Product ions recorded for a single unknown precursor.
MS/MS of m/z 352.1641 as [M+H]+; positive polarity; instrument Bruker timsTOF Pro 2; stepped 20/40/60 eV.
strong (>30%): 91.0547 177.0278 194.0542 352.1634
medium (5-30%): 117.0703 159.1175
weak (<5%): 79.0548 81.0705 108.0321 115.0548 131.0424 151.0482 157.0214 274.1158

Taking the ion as [M+H]+, the neutral mass is 352.1641 - 1.0073 = 351.1568 Da.
Considering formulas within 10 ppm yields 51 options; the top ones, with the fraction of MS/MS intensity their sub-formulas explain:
C13H18FN9O2 +0.2 ppm, 100%
C15H21F4N3O2 -0.5 ppm, 100%
C18H20F3N3O +2.8 ppm, 100%
C15H21N5O5 +7.3 ppm, 100%
Coverage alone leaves C18H20F3N3O and C15H21N5O5 tied. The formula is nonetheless C18H20F3N3O (+2.8 ppm, RDBE 9).
Formulas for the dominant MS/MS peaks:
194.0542 C6H7F3N3O+, loss of C12H14
177.0278 C6H4F3N2O+, loss of C12H17N
151.0482 C5H6F3N2+, loss of C13H15NO
117.0703 C9H9+, loss of C9H12F3N3O
91.0547 C7H7+, loss of C11H14F3N3O
81.0705 C6H9+, loss of C12H12F3N3O
Best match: N-[(1-phenylcyclopentyl)methyl]-1-(2,2,2-trifluoroethyl)-1H-pyrazole-4-carboxamide (C18H20F3N3O), SMILES O=C(NCC1(c2ccccc2)CCCC1)c1cnn(CC(F)(F)F)c1
